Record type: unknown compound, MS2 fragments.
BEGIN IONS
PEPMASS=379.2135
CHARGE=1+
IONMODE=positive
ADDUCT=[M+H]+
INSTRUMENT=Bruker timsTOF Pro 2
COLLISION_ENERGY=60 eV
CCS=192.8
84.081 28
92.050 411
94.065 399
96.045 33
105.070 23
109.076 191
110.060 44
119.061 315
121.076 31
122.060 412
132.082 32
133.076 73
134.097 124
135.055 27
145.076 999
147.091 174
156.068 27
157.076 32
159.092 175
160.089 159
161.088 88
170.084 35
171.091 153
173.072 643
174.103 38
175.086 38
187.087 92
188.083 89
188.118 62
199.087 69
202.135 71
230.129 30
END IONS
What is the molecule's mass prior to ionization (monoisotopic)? 378.2056. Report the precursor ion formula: C22H27N4O2+. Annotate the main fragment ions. 187.087 C11H11N2O+, 173.072 C10H9N2O+, 171.091 C11H11N2+, 159.092 C10H11N2+, 147.091 C9H11N2+, 145.076 C9H9N2+, 134.097 C9H12N+, 119.061 C7H7N2+. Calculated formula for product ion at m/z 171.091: C11H11N2+. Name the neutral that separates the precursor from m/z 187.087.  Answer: C11H16N2O. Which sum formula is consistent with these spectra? C22H26N4O2. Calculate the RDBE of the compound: 12. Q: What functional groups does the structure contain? amide, tertiary amine, benzene ring, pyridine, pyrimidine. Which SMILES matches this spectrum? CCN(CC(=O)Nc1c(C)cccc1C)Cc1cc(=O)n2cccc(C)c2n1.
